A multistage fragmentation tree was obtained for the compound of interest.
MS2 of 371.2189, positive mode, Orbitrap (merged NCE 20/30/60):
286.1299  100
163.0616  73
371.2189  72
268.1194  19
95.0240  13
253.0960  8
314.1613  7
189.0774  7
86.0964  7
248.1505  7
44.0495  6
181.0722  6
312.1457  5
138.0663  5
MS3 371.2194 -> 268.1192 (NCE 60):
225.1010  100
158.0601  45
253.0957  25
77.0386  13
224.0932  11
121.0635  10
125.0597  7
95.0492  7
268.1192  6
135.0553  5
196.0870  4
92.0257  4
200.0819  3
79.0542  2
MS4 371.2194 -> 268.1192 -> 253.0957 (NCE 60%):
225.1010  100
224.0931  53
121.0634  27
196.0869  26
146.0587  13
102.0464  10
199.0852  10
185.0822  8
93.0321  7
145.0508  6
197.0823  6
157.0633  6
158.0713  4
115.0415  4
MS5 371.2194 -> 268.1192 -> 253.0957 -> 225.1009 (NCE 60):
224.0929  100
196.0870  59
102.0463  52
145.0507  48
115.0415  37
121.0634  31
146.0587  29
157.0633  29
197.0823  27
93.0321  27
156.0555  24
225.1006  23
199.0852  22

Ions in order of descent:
C19H27N6O2+ -(C5H13NO)-> C14H14N5O+ -(CH3)-> C13H11N5O+ -(CO)-> C12H11N5+
Adduct: [M+H]+
Formula: C19H26N6O2
Smiles: COc1ccc(NC(=O)c2cnc(N3CCN(C(C)C)CC3)nc2N)cc1
Name: 4-amino-N-(4-methoxyphenyl)-2-[4-(propan-2-yl)piperazin-1-yl]pyrimidine-5-carboxamide
